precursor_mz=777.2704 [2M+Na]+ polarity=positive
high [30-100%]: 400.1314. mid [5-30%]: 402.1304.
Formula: C18H23N3O4S
Instrument: Bruker timsTOF Pro 2
Collision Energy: 20 eV
Ccs: 259.6
